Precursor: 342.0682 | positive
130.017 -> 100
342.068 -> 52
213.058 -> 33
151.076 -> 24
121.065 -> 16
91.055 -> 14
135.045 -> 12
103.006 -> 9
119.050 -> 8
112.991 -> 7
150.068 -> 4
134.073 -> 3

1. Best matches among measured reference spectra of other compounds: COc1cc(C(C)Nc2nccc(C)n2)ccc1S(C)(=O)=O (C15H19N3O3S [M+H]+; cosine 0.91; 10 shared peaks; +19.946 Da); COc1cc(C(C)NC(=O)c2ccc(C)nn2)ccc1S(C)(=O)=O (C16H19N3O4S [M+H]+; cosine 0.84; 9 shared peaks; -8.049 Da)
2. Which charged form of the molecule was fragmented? [M+H]+
3. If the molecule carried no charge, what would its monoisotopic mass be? 341.0601
4. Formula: C14H16ClN3O3S
5. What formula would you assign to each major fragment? 213.058 C10H13O3S+; 130.017 C4H5ClN3+; 112.991 C4H2ClN2+; 91.055 C7H7+
6. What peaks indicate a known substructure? 91.055 = benzyl/tropylium
7. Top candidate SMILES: COc1cc(C(C)Nc2ncc(Cl)cn2)ccc1S(C)(=O)=O
8. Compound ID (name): 5-chloro-N-[1-(4-methanesulfonyl-3-methoxyphenyl)ethyl]pyrimidin-2-amine
9. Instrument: Bruker timsTOF Pro 2
10. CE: stepped 20/40/60 eV
11. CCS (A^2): 178.1
